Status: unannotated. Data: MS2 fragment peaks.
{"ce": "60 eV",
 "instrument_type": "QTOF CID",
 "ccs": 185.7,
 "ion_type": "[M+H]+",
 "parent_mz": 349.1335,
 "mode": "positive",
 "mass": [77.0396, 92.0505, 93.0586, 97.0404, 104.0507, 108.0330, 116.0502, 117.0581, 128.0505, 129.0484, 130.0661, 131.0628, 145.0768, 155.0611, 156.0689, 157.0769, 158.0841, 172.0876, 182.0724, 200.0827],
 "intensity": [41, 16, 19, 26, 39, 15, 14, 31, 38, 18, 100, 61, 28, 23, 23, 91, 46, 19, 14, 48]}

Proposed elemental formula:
C16H20N4O3S
Proposed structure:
c1cccc(-n2cc(NC(=O)NC3(C)CCS(=O)(=O)C3)c(C)n2)c1
Assigned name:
1-(3-methyl-1,1-dioxo-1lambda6-thiolan-3-yl)-3-(3-methyl-1-phenyl-1H-pyrazol-4-yl)urea
